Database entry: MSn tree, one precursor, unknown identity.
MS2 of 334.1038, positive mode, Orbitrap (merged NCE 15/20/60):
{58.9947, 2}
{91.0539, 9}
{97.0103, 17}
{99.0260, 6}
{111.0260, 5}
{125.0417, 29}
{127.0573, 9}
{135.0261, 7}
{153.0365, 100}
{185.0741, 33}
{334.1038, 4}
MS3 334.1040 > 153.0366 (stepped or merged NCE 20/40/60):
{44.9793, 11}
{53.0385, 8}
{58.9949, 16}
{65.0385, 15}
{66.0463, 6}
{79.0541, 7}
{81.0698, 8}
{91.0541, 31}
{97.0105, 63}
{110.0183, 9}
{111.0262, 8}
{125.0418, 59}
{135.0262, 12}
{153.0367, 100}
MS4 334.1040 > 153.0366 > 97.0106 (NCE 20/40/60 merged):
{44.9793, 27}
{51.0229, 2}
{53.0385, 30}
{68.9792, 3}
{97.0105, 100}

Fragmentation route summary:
C16H20N3OS2+ -(C8H11N3S)-> C8H9OS+ -(C3H4O)-> C5H5S+
Question: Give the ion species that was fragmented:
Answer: [M+H]+
Question: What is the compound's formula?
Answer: C16H19N3OS2
Question: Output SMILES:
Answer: CCc1c(C(=O)NNC(=S)NCc2ccccc2)csc1C
Question: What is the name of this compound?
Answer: N-benzyl-2-[(4-ethyl-5-methyl-3-thienyl)carbonyl]hydrazinecarbothioamide
